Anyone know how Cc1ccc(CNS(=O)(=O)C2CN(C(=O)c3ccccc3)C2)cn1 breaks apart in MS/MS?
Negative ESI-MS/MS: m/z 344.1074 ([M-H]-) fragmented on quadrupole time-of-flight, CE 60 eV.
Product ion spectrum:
Ion m/z	63.963	64.970	92.051	120.046	133.064	144.048	146.062	171.054
RA	9	11	100	2	3	3	2	2
Collision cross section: 186.1
